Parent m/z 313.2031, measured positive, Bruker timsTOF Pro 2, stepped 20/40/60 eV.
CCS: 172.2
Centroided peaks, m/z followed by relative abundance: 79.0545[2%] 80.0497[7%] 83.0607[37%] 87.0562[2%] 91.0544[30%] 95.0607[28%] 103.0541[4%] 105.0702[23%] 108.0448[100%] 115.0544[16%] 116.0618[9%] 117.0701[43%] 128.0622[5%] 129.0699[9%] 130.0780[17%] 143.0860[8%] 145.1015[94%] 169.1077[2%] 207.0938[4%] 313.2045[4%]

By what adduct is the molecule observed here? [M+H]+
Neutral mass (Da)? 312.1950
Major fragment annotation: 145.1015 C11H13+, 117.0701 C9H9+, 108.0448 C6H6NO+
Q: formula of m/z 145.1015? C11H13+
Anything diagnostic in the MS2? 91.0544 = benzyl/tropylium
Give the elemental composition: C18H24N4O
Which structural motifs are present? urea, benzene ring, pyrazole
Propose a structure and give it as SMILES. CN(Cc1cnn(C)c1)C(=O)NC1CCCCc2ccccc21
Compound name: 3-methyl-3-[(1-methyl-1H-pyrazol-4-yl)methyl]-1-{6,7,8,9-tetrahydro-5H-benzo[7]annulen-5-yl}urea
